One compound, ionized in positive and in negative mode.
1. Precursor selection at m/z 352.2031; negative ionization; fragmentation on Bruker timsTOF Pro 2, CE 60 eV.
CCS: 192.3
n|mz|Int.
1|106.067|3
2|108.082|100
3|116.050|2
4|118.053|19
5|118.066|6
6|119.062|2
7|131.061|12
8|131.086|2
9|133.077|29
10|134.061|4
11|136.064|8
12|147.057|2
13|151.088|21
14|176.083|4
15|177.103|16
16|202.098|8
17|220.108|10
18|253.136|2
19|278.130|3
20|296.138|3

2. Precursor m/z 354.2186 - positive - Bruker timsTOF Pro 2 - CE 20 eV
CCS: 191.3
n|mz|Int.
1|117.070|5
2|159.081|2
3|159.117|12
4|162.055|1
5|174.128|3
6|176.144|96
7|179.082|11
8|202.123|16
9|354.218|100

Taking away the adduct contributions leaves 353.2104 from 352.2031 as [M-H]-, 353.2113 from 354.2186 as [M+H]+.
Formula: C21H27N3O2
Fragments: from the [M-H]- precursor, 177.103 C10H13N2O-; 151.088 C8H11N2O-; 133.077 C8H9N2-; 118.053 C7H6N2-; 108.082 C7H10N-
Smiles: CCc1c(C(=O)N2C(C)CC(c3ccccc3)C2C)[nH]c(C)c1C(N)=O
